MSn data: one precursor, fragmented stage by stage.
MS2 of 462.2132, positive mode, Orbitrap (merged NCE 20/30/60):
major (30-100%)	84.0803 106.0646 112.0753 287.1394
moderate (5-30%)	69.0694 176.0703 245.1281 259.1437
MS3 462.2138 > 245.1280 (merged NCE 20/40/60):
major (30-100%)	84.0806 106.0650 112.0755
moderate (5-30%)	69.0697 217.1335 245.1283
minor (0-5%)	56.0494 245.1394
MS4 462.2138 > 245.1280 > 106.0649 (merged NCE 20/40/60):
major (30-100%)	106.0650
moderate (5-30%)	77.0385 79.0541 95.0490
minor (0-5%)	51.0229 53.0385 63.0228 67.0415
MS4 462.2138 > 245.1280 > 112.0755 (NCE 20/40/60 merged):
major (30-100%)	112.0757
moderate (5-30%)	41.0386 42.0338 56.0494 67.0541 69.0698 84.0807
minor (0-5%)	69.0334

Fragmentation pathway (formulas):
C25H28N5O4+ -(C11H11N3O2)-> C14H17N2O2+ -(C7H9NO2)-> C7H8N+
C25H28N5O4+ -(C11H11N3O2)-> C14H17N2O2+ -(C8H7NO)-> C6H10NO+
adduct	[M+H]+
formula	C25H27N5O4
class	Organoheterocyclic compounds > Azoles > Oxadiazoles
smiles	CC(=O)Nc1ccc(CC(=O)N2CCCC(c3nc(-c4ccc(NC(C)=O)cc4)no3)C2)cc1
name	N-[4-(5-{1-[2-(4-ACETAMIDOPHENYL)ACETYL]PIPERIDIN-3-YL}-1,2,4-OXADIAZOL-3-YL)PHENYL]ACETAMIDE
